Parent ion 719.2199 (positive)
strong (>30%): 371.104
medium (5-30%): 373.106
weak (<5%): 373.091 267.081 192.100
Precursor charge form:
[2M+Na]+
Neutral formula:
C17H20N2O4S
State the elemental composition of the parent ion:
C34H40N4NaO8S2+
What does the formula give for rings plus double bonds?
9
Molecular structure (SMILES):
Cc1ccoc1C(=O)N1CCCC(NS(=O)(=O)c2ccccc2)C1
MS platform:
Bruker timsTOF Pro 2
Energy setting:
60 eV
CCS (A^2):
252.4
